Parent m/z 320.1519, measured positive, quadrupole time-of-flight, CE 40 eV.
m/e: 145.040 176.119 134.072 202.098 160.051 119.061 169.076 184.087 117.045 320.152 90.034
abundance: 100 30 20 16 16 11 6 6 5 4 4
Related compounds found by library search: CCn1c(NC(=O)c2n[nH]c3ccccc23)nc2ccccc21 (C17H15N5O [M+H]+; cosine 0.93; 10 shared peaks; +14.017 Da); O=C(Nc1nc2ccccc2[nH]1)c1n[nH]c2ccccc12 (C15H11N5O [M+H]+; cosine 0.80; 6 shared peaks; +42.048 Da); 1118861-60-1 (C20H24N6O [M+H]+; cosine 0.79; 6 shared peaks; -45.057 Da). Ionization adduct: [M+H]+. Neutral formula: C18H17N5O. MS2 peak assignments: 176.119 C10H14N3+, 145.040 C8H5N2O+, 134.072 C7H8N3+. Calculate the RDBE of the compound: 13. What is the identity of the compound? N-(1-propyl-1H-1,3-benzodiazol-2-yl)-1H-indazole-3-carboxamide. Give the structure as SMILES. CCCn1c(NC(=O)c2n[nH]c3ccccc23)nc2ccccc21.
